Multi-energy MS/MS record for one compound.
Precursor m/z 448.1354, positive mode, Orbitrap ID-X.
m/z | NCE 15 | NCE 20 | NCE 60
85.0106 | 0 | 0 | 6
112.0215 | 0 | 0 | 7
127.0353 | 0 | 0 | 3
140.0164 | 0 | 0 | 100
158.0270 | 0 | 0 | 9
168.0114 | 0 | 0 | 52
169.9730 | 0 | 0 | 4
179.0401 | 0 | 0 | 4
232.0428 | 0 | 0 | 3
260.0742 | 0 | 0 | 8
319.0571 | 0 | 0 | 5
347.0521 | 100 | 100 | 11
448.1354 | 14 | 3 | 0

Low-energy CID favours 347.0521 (C16H15N2O3S2+), whereas high-energy CID favours 140.0164 (C6H6NOS+).
- How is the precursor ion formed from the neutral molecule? [M+H]+
- Chemical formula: C21H25N3O4S2
- Which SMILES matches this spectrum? CCOc1ccc(-n2c(SCC(=O)NCC3CCCO3)nc3c(c2=O)SCC3)cc1
